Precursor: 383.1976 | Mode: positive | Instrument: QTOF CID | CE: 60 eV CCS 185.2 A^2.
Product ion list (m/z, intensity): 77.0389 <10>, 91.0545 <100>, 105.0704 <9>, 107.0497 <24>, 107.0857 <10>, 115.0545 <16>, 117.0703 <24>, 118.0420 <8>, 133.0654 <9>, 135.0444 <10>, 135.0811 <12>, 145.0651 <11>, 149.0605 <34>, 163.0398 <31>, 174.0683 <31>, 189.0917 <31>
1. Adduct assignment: [M+H]+
2. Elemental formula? C22H26N2O4
3. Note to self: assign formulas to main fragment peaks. 189.0917 C12H13O2+, 174.0683 C11H10O2+, 149.0605 C9H9O2+, 117.0703 C9H9+, 91.0545 C7H7+
4. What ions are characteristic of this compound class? 91.0545 = benzyl/tropylium, 77.0389 = phenyl
5. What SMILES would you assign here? CCOc1ccccc1CNC(=O)N1CCCC1c1cccc2c1OCCO2
